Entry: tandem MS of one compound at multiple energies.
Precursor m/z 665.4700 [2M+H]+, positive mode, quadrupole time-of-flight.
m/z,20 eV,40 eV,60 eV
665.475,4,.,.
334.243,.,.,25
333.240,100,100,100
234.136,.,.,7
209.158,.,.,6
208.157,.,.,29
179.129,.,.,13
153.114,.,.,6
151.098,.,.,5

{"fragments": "333.240 C17H29N6O+, 208.157 C10H18N5+, 179.129 C9H15N4+", "formula": "C17H28N6O", "smiles": "CCc1nnc2n1CCN(C1CN(C(=O)NCC3CCCC3)C1)C2"}
